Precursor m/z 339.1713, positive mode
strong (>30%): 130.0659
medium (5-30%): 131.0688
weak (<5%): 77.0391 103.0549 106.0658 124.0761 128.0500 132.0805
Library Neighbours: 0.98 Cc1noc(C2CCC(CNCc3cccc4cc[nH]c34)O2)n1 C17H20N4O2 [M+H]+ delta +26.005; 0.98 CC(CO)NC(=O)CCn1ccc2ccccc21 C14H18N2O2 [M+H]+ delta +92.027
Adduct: [M+H]+
Candidate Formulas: C20H22N2O3 (+2.9 ppm), C18H19FN6 (-4.4 ppm), C12H26N4O5S (+4.8 ppm), C15H28F2N2S2 (-6.4 ppm), C25H22O (-9.0 ppm); 45 CHNOPSFCl formulas within 10 ppm
Formula: C20H22N2O3
Precursor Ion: C20H23N2O3+
Smiles: c1ccc2c(c1)N(C(C)=O)CC2CCC(=O)Nc1cc(C)ccc1O
Instrument: Bruker timsTOF Pro 2
Collision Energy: 60 eV
Ccs: 175.9
